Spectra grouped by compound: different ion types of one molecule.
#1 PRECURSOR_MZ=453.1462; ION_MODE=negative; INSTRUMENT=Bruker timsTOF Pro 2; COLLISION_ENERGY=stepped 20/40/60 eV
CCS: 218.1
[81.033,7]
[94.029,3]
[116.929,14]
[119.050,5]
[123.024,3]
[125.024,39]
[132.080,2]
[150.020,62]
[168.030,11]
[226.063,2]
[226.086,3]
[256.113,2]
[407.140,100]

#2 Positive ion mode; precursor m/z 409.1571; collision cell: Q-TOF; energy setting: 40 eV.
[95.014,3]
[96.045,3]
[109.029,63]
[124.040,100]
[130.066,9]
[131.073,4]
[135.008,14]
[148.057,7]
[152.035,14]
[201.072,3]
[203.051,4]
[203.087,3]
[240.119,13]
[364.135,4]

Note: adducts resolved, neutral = 408.1480 from 453.1462 as [M+HCOO]-, 408.1498 from 409.1571 as [M+H]+.
Molecular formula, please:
C23H21FN2O4
Which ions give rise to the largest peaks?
from the [M+HCOO]- precursor, 407.140 C23H20FN2O4-; 150.020 C7H4NO3-; 119.050 C8H7O-; 94.029 C5H4NO-; 81.033 C5H5O-
SMILES:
C(=O)(c1ccoc1CC(N)=O)N1CC(c2ccccc2)OC(c2ccc(F)cc2)C1
